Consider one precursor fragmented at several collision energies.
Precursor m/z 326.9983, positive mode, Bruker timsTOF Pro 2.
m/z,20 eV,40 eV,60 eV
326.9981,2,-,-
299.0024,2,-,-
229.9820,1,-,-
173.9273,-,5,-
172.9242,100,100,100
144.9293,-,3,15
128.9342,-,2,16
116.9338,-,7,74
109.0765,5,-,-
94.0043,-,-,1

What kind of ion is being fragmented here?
[M+H]+
Q: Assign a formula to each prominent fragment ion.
172.9242 C5H2BrO2+; 144.9293 C4H2BrO+; 128.9342 C4H2Br+; 116.9338 C3H2Br+
Molecular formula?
C12H11BrN2O4
Can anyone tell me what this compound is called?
3-bromo-N-cyclopropyl-N-(2,5-dioxopyrrolidin-3-yl)furan-2-carboxamide
Best-matching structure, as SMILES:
O=C1CC(N(C(=O)c2occc2Br)C2CC2)C(=O)N1
